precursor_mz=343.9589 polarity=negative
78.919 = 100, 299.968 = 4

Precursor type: [M-H]-
Formula: C12H12BrNO4S
Elemental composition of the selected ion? C12H11BrNO4S-
Functional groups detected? carboxylic acid; sulfonamide; benzene ring; aryl bromide
SMILES: O=C(O)c1ccc(S(=O)(=O)N2CC=CCC2)cc1Br
Instrument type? Bruker timsTOF Pro 2
CE: 20 eV
